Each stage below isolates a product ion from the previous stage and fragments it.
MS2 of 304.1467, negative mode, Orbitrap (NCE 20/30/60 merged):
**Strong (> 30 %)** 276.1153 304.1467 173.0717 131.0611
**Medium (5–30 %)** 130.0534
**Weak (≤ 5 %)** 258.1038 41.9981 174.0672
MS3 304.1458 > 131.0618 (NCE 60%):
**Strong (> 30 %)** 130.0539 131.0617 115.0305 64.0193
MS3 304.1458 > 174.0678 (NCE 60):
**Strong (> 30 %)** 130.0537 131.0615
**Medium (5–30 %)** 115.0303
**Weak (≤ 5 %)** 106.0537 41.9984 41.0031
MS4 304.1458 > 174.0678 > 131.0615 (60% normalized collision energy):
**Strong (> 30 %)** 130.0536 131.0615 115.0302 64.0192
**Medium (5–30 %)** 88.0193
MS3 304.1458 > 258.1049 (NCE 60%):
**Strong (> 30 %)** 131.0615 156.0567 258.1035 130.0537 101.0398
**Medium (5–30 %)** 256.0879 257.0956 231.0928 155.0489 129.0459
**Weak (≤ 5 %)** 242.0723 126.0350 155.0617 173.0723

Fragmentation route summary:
C19H18N3O- -(C11H11NO)-> C8H7N2-
C19H18N3O- -(C10H10)-> C9H8N3O- -(CHNO)-> C8H7N2-
C19H18N3O- -(C2H6O)-> C17H12N3-
- Precursor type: [M-H]-
- Elemental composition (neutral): C19H19N3O
- 2D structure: Cc1nc2c(C(=O)NC3(c4ccccc4)CCC3)cccc2[nH]1
